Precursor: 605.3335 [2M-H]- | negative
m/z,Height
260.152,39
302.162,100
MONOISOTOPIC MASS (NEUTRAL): 303.1695. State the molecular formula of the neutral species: C15H21N5O2. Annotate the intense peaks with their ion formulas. 302.162 C15H20N5O2-, 260.152 C13H18N5O-. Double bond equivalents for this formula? 8. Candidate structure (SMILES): c1(N2CCCC2)ncncc1NC(=O)C1CCN(C(C)=O)C1. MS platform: Bruker timsTOF Pro 2. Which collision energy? 40 eV. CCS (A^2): 240.0.
